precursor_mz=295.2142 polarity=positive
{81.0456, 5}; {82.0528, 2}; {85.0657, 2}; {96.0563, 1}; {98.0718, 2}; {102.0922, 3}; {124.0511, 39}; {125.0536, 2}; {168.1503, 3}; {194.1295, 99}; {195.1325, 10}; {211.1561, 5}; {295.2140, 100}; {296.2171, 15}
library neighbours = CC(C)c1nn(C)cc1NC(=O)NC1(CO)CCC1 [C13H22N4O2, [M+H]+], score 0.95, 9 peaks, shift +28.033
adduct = [M+H]+
formula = C15H26N4O2
fragments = 211.1561 C10H19N4O+, 194.1295 C10H16N3O+, 168.1503 C9H18N3+, 124.0511 C5H6N3O+, 81.0456 C4H5N2+
groups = urea, pyrazole
smiles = Cc1c(NC(=O)NC2(C)CCOC2)cnn1CCC(C)C
instrument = Bruker timsTOF Pro 2
collision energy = 20/40/60 eV combined
ccs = 176.8
